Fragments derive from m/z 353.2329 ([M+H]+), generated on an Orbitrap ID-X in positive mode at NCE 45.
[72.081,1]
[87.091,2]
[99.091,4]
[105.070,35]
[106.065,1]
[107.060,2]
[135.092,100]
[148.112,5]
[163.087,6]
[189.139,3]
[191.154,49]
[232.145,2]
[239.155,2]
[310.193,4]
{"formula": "C21H28N4O", "precursor_ion": "C21H29N4O+", "fragments": "191.154 C12H19N2+; 163.087 C9H11N2O+; 148.112 C10H14N+; 135.092 C8H11N2+; 105.070 C8H9+", "groups": "amide; tertiary amine; benzene ring; piperazine; pyrazole", "smiles": "O=C(Cc1cnn2c1CCCC2)N1CCN(CCc2ccccc2)CC1"}
